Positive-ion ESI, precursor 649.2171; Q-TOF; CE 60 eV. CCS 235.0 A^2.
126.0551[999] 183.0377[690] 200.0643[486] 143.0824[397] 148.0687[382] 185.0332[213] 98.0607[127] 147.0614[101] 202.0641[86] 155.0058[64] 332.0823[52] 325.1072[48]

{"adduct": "[2M+H]+", "formula": "C16H18ClFN2O2", "fragments": "183.0377 C10H9ClF+, 155.0058 C8H5ClF+, 143.0824 C6H11N2O2+, 126.0551 C6H8NO2+, 98.0607 C5H8NO+", "smiles": "O=C1CC(C(=O)NCC2(c3ccc(F)cc3Cl)CC2)CCN1"}
